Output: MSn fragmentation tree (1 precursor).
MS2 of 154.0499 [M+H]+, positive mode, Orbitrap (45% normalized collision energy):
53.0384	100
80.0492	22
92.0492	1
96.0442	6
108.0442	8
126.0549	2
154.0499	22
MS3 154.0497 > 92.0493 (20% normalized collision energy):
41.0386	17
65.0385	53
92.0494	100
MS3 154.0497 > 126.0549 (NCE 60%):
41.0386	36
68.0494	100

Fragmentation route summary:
C7H8NO3+ -(CH2O3)-> C6H6N+
C7H8NO3+ -(CO)-> C6H8NO2+
Q: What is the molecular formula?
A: C7H7NO3
Q: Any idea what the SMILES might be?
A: c1(C2CC2)nc(C(=O)O)co1
